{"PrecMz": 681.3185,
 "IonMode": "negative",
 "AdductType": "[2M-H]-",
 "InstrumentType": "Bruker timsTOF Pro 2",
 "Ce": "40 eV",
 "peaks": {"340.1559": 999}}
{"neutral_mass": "341.1627", "formula": "C20H23NO4", "fragments": "340.1559 C20H22NO4-", "smiles": "CC1CC(C(=O)NC(C)(C)c2ccc3ccccc3c2)OC1C(=O)O", "name": "rac-(2R,3R,5R)-3-methyl-5-{[2-(naphthalen-2-yl)propan-2-yl]carbamoyl}oxolane-2-carboxylic acid"}
